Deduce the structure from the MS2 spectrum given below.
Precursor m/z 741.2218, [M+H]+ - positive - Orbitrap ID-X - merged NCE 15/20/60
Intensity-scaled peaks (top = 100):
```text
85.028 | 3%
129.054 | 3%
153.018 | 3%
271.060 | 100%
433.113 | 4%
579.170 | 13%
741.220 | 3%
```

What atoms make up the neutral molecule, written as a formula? C33H40O19
SMILES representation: OC1C(O)C(C)OC(OC2C(Oc3cc(O)c4c(=O)cc(-c5ccc(O)cc5)oc4c3)OC(COC3OC(CO)C(O)C(O)C3O)C(O)C2O)C1O
